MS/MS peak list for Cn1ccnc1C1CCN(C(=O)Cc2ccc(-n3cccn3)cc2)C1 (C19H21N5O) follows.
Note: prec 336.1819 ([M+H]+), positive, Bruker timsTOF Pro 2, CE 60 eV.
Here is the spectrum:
# Mass, Height, assignment
77.0391, 71, C6H5+
83.0609, 228, C4H7N2+
89.0391, 42, C7H5+
90.0468, 77, C7H6+
95.0608, 403, C5H7N2+
103.0547, 216, C8H7+
109.0764, 165, C6H9N2+
121.0764, 99, C7H9N2+
123.0921, 999, C7H11N2+
127.0548, 151, 
128.0618, 336, 
130.0655, 461, C9H8N+
135.0921, 55, C8H11N2+
142.0531, 35, C9H6N2+
152.1186, 81, C8H14N3+
157.0764, 965, C10H9N2+
Ion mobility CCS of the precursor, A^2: 174.8
